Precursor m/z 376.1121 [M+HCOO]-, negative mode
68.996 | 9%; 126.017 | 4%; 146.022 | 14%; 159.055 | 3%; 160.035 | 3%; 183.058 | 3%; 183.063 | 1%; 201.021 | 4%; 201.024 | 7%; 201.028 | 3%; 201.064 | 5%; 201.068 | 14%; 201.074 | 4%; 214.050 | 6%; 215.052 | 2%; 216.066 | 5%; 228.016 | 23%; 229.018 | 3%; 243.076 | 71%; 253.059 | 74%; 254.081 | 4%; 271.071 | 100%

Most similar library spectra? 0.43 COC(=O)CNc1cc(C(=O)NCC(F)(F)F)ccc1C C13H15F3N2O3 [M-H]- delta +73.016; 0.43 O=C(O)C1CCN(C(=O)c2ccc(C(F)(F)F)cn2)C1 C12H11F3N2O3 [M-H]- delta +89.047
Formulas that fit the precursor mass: C18H19FNO2P (+0.5 ppm), C14H16F3N3O3 (-1.4 ppm), C10H18N7O4P (-5.7 ppm), C9H23Cl2N7S (+7.9 ppm), C14H19F2N3O2S (-8.2 ppm); 57 CHNOPSFCl formulas within 10 ppm
From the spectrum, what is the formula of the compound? C14H16F3N3O3
The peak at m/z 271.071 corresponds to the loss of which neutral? C3H7NO3
Structure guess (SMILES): NC(=O)CC1(O)CCCN(C(=O)c2cccc(C(F)(F)F)n2)C1
Instrument: Bruker timsTOF Pro 2
Energy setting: 40 eV
Collision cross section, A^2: 177.9
